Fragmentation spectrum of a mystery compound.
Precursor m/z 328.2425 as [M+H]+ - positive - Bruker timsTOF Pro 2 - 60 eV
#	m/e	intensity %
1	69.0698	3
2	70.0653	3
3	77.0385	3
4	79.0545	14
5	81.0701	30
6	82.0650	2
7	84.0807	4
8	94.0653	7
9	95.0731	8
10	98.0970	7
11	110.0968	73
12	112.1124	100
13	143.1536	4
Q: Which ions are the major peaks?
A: 112.1124 C7H14N+, 110.0968 C7H12N+, 81.0701 C6H9+
Q: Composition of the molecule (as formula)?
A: C17H33N3OS
Q: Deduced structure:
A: S(CC)C1CCCC(NC(=O)N(C)CC2CCCN(C)C2)C1
Q: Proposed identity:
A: 3-[3-(ethylsulfanyl)cyclohexyl]-1-methyl-1-[(1-methylpiperidin-3-yl)methyl]urea
